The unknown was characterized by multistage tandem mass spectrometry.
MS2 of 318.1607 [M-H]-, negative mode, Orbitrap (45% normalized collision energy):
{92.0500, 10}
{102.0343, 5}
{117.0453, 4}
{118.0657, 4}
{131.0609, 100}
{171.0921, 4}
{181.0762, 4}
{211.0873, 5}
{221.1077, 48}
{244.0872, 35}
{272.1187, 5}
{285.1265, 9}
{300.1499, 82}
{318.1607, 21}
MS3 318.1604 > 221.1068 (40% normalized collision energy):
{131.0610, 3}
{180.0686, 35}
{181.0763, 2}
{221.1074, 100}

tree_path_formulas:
C20H20N3O- -(C5H7NO)-> C15H13N2-
Formula	C20H21N3O
Smiles	c1cccnc1C1Nc2ccccc2NC2=C1C(=O)CC(C)(C)C2
